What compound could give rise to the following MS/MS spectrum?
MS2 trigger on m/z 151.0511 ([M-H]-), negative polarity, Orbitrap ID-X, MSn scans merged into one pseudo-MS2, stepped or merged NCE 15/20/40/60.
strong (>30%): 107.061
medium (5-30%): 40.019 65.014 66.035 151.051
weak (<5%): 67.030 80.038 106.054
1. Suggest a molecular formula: C7H8N2O2
2. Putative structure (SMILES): O=C(O)c1cc(C2CC2)[nH]n1
